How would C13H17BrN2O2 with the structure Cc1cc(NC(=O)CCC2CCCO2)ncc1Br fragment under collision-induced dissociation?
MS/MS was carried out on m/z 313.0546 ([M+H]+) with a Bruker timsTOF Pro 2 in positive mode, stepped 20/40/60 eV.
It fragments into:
79.054 : 0.092 "C6H7+" | 81.034 : 0.037 "C5H5O+" | 81.070 : 0.185 "C6H9+" | 85.029 : 0.309 "C4H5O2+" | 90.034 : 0.025 "C6H4N+" | 91.042 : 0.033 "C6H5N+" | 108.069 : 0.079 "C6H8N2+" | 109.066 : 0.072 "C7H9O+" | 127.076 : 1.000 "C7H11O2+" | 169.960 : 0.064 "C6H5BrN+" | 186.987 : 0.276 "C6H8BrN2+" | 313.056 : 0.116 "C13H18BrN2O2+"
Ion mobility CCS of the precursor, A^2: 161.3
